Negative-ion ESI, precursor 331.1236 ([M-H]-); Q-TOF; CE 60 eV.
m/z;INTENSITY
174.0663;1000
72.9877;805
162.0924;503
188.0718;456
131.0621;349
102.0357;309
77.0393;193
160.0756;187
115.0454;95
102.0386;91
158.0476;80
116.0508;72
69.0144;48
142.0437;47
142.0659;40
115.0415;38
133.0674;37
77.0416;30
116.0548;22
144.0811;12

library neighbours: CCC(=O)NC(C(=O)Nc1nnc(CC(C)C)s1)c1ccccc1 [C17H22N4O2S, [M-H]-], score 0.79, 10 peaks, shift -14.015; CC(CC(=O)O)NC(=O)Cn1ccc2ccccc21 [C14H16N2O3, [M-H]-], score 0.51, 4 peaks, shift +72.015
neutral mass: 332.1307
formula: C16H20N4O2S
fragments: 188.0718 C11H10NO2-, 162.0924 C10H12NO-, 131.0621 C8H7N2-, 102.0357 C7H4N-, 77.0393 C6H5-
smiles: CCC(=O)NC(C(=O)Nc1nnc(C(C)C)s1)c1ccccc1
